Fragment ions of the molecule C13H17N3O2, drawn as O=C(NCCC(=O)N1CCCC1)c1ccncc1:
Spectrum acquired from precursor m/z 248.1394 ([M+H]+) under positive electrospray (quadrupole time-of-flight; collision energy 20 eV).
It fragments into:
72.0809=48 [C4H10N+], 123.0558=9 [C6H7N2O+], 126.0917=55 [C7H12NO+], 135.0559=53 [C7H7N2O+], 177.0666=100 [C9H9N2O2+], 248.1397=73 [C13H18N3O2+]
